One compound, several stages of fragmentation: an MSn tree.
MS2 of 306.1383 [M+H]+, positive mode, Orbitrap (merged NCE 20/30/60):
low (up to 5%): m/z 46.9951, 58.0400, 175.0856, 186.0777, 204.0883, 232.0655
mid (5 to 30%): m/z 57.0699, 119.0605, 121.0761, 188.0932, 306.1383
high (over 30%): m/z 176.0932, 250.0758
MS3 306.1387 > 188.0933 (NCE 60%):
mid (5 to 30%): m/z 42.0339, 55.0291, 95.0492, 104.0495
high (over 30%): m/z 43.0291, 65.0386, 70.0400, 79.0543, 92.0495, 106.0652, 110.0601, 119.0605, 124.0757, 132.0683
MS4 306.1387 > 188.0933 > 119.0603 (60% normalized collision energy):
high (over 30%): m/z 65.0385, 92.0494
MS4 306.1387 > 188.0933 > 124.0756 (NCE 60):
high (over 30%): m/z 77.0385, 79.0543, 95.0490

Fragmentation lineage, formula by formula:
C14H20N5OS+ -(C5H10OS)-> C9H10N5+
Formula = C14H19N5OS
Smiles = Cc1cccc(-c2nc(NC(=O)CSC(C)(C)C)n[nH]2)n1
